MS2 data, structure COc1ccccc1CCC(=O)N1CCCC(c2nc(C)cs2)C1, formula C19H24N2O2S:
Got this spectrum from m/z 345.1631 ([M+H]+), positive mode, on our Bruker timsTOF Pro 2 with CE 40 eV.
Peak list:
Strong [above 30% of base peak]:
121.0652,154.0692,183.0958
Medium [5-30%]:
91.0544,93.0700,114.0376,126.0377,135.0808,140.0535,156.0651,166.0696,185.0929
Weak [below 5%]:
70.0652,84.0809,100.0222,105.0701,112.0220
Collision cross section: 172.1
